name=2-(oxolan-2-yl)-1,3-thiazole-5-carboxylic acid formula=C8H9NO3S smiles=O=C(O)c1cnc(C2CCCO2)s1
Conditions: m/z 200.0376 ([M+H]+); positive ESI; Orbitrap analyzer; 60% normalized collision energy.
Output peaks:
>30%: 58.995 71.049 [C4H7O+] 123.014 [C6H5NS+] 136.021 [C7H6NS+]
5-30%: 86.006 [C3H4NS+] 98.006 [C4H4NS+] 138.037 [C7H8NS+] 167.004 [C7H5NO2S+]
